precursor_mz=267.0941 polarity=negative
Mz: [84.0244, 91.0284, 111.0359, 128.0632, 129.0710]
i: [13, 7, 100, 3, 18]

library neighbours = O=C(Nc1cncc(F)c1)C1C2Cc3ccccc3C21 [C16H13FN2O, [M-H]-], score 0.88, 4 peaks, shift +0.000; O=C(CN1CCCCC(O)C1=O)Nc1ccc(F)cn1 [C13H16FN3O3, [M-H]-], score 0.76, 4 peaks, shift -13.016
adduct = [M-H]-
candidate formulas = C16H13FN2O (+0.7 ppm), C14H18FO2P (-5.5 ppm), C11H22ClO3P (+7.0 ppm), C11H16N4O2S (+7.4 ppm), C16H16N2S (-7.6 ppm); 24 CHNOPSFCl formulas within 10 ppm
formula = C16H13FN2O
smiles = O=C(Nc1ccc(F)nc1)C1C2Cc3ccccc3C21
instrument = Bruker timsTOF Pro 2
collision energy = 60 eV
ccs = 175.2
